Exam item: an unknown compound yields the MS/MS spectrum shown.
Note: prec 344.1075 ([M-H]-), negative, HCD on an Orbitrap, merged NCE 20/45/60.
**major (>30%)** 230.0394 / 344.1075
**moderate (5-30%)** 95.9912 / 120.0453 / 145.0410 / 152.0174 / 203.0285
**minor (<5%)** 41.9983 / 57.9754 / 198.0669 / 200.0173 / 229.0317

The [M-H]- assignment implies a neutral mass of 344.1075 + 1.0073 = 345.1148 Da.
5 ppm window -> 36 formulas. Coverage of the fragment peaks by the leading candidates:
C17H19N3O3S +0.2 ppm, 100%
C9H21ClFN7O2S -0.6 ppm, 82%
C13H23F3NO2PS +2.5 ppm, 89%
C11H20N7O2PS +3.2 ppm, 100%
C10H16FN9O2S +4.7 ppm, 100%
Result: C17H19N3O3S (+0.2 ppm, RDBE 10). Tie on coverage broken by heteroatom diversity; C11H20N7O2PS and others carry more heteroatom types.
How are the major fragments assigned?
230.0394 C11H8N3OS-, loss of C6H10O2
198.0669 C11H8N3O-, loss of C6H10O2S
120.0453 C7H6NO-, loss of C10H12N2O2S
95.9912 C4H2NS-, loss of C13H16N2O3
41.9983 CNO-, loss of C16H18N2O2S; cyanate
Fragment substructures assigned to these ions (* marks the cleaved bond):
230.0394 *Sc1ccc(NC(=O)c2ccccc2)nn1
198.0669 *c1ccc(NC(=O)c2ccccc2)nn1
120.0453 *NC(=O)c1ccccc1
Spectrum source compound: O=C(Nc1ccc(SCCCC(=O)OCC)nn1)c1ccccc1, C17H19N3O3S.
